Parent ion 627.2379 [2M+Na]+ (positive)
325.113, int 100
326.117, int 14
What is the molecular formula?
C14H17F3N2O2
Instrument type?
Bruker timsTOF Pro 2
Energy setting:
20 eV
CCS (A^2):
242.9
